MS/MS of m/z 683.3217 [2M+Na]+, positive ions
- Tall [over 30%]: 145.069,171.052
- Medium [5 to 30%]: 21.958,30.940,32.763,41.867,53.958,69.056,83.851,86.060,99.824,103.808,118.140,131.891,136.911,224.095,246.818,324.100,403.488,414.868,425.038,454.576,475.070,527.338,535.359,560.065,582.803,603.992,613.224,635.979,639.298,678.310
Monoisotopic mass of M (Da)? 330.1667. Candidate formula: C15H21F3N4O. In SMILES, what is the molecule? Cc1cccnc1CNC(=O)NC1CCN(CC(F)(F)F)CC1. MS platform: Bruker timsTOF Pro 2. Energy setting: 60 eV. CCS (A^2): 255.6.
